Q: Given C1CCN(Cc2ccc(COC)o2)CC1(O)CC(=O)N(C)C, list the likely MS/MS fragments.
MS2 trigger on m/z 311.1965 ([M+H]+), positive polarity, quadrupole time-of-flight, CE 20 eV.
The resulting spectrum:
strong (>30%): 125.0604 187.1449 279.1710
medium (5-30%): 97.0654 169.1342 216.1027 261.1606 311.1971
weak (<5%): 166.1111 174.0921 192.1028
